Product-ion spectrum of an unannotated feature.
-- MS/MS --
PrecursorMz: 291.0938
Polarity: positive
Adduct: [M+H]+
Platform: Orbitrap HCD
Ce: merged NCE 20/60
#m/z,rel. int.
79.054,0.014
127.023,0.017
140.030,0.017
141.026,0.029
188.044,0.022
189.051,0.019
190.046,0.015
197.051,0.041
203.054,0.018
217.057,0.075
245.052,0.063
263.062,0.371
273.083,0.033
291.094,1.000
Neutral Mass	290.0867
Fragments	273.083 C15H11F2N2O+; 263.062 C13H9F2N2O2+; 245.052 C13H7F2N2O+; 217.057 C12H7F2N2+; 197.051 C12H6FN2+
Neutral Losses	H2O (water) to 273.083, C2H4 (ethylene) to 263.062
Formula	C15H12F2N2O2
Groups	carboxylic acid, benzene ring, pyrazole, aryl fluoride
Smiles	O=C(O)c1nn(-c2ccc(F)cc2F)c2c1C1CCC2C1
